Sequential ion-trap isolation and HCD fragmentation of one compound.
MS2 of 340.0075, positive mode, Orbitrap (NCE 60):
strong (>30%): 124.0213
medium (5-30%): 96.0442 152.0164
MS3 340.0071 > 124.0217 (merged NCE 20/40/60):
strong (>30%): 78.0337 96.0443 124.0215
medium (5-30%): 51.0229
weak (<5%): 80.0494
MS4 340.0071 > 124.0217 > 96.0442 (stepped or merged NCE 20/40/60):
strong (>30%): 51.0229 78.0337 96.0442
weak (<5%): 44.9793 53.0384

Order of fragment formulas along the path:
C14H12Cl2N3OS+ -(C8H6Cl2N2O)-> C6H6NS+
Q: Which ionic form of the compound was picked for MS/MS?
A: [M+H]+
Q: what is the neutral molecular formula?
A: C14H11Cl2N3OS
Q: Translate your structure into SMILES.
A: O=C(CSc1ccccn1)NN=Cc1ccc(Cl)c(Cl)c1
